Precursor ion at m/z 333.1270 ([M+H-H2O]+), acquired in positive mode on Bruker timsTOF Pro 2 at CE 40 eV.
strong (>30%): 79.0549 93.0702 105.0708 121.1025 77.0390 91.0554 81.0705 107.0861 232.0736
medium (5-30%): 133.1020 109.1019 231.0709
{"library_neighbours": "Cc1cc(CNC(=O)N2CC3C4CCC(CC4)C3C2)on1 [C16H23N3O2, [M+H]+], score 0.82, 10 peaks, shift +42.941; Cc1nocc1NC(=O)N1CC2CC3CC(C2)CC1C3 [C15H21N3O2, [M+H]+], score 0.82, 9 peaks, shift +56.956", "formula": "C17H22N2O4S", "fragments": "121.1025 C9H13+, 105.0708 C8H9+, 93.0702 C7H9+, 79.0549 C6H7+, 77.0390 C6H5+", "diagnostic_ions": "77.0390 = phenyl", "groups": "alcohol, nitrile, sulfonamide, benzene ring, pyrrolidine", "smiles": "C1CC(C)(O)C(C2CCCN2S(=O)(=O)c2ccccc2C#N)CO1"}
